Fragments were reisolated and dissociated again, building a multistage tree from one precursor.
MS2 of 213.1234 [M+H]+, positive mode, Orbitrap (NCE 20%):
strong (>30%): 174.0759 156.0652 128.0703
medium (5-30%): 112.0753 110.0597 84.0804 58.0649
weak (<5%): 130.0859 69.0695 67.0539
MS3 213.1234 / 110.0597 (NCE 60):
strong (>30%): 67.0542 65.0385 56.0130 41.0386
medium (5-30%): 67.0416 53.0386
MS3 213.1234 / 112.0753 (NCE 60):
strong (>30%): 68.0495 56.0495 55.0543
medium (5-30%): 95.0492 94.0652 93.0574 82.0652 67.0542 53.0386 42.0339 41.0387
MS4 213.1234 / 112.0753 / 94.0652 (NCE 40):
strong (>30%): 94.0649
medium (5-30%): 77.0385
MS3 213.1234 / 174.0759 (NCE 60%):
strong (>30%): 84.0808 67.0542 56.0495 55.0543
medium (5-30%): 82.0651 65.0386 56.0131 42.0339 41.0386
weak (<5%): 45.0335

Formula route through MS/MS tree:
C10H17N2O3+, minus C4H9NO2 gives C6H8NO+
C10H17N2O3+, minus C4H7NO2 gives C6H10NO+, minus H2O gives C6H8N+
Which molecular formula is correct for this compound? C10H16N2O3
Molecular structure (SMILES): O=C(O)C1CCN(C(=O)NC2CC2)CC1
